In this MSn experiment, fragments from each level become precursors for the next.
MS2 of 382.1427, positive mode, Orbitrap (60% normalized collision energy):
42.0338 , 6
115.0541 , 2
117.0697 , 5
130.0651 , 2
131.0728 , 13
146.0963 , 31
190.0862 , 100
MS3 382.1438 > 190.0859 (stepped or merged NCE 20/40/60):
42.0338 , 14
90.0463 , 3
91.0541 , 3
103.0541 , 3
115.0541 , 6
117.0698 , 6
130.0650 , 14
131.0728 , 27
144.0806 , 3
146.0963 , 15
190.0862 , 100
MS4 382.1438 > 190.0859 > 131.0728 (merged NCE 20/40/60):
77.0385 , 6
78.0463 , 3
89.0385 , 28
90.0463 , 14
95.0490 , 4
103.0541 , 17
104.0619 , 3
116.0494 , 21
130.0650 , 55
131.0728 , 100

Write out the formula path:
C17H24N3O5S+ -(C6H12N2O3S)-> C11H12NO2+ -(C2H3O2)-> C9H9N+
Q: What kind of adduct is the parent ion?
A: [M+H]+
Q: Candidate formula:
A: C17H23N3O5S
Q: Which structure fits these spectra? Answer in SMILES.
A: COC(=O)N1CCc2ccccc2C1C(=O)N1CCN(S(C)(=O)=O)CC1
